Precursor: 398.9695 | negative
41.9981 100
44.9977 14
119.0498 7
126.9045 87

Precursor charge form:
[M+HCOO]-
Assigned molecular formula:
C9H11IN2O5
Ion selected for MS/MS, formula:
C10H12IN2O7-
Structural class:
Pyrimidine nucleosides / Pyrimidine 2-deoxyribonucleosides
2D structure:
O=c1[nH]c(=O)n(C2CC(O)C(CO)O2)cc1I
Identity:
idoxuridine
Instrument:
Orbitrap ID-X
Collision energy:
NCE 60%
